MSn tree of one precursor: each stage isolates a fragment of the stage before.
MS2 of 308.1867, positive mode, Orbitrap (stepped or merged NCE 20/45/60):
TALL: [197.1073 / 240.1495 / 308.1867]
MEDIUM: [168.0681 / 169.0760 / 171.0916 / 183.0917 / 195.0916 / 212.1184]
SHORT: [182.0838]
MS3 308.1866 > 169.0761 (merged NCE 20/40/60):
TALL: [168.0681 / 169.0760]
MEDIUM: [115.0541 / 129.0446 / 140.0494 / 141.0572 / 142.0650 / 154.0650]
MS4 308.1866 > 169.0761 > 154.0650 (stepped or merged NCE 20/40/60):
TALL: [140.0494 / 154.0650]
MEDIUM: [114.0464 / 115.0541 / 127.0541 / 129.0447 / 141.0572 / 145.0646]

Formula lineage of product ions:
C18H22N5+ -(C7H13N3)-> C11H9N2+ -(HN)-> C11H8N+
Question: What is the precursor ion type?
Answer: [M+H]+
Question: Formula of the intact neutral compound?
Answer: C18H21N5
Question: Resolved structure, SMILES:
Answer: c1cnc2nc(C3CCN(CCn4cccn4)CC3)ccc2c1
